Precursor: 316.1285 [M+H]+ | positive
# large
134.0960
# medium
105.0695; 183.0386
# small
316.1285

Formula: C17H18FN3S
Smiles: S=C1NCN(CCc2ccccc2)CN1c1ccc(F)cc1
Instrument: Orbitrap ID-X
Collision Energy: NCE 20
